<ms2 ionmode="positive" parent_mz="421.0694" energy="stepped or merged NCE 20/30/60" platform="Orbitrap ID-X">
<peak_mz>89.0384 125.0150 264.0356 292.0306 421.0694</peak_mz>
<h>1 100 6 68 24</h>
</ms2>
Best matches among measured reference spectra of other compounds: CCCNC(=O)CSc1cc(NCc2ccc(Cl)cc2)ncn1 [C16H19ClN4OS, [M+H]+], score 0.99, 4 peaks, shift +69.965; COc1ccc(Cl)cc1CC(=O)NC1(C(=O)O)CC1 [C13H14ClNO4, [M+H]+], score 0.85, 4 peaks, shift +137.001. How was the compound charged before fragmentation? [M+H]+. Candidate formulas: C19H15ClF2N4OS (-0.5 ppm), C12H21ClF4O7S (-2.7 ppm), C11H14Cl2F4N8O (+4.2 ppm); 149 CHNOPSFCl formulas within 5 ppm. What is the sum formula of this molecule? C19H15ClF2N4OS. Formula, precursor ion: C19H16ClF2N4OS+. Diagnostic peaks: 125.0150 = chlorobenzyl. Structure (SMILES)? O=C(CSc1cc(NCc2ccc(Cl)cc2)ncn1)Nc1cc(F)ccc1F.
